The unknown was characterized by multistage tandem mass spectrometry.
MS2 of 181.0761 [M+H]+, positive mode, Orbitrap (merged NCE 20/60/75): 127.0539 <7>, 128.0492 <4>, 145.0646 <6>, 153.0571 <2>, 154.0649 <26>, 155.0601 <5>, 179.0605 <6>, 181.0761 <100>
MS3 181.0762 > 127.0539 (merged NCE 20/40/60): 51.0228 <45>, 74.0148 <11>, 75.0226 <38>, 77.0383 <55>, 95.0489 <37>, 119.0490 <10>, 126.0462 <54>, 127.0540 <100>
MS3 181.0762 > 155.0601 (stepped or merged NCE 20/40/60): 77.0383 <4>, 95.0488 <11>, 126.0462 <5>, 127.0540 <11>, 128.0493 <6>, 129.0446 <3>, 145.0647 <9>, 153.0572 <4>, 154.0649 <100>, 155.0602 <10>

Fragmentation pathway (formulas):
C12H9N2+ -(C2H2N2)-> C10H7+
C12H9N2+ -(C2H2)-> C10H7N2+
{"formula": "C12H8N2", "smiles": "c1cnc2c(c1)ccc1cccnc12", "name": "1,10-phenanthroline"}
